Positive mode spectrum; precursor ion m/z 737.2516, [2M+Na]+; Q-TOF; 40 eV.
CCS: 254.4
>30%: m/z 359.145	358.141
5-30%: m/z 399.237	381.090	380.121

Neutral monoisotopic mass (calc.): 357.1325
Predicted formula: C18H19N3O5
Ion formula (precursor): C36H38N6NaO10+
What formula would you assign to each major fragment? 380.121 C18H19N3NaO5+
